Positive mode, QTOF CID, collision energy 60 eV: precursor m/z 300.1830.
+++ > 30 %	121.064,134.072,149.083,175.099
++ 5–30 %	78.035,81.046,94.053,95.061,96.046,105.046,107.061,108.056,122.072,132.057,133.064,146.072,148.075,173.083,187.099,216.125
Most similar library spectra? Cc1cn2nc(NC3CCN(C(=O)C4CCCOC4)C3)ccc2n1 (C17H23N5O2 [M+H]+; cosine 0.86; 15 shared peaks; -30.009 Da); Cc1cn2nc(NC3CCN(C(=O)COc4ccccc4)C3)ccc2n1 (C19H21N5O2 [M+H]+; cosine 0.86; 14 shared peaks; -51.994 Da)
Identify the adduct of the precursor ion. [M+H]+
Formulas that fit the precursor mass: C15H26ClN3O (-2.4 ppm), C16H21N5O (+3.7 ppm), C8H25N7O3S (+5.9 ppm); 15 CHNOPSFCl formulas within 10 ppm
Formula: C16H21N5O
Output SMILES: C=CCCC(=O)N1CCC(Nc2ccc3nc(C)cn3n2)C1
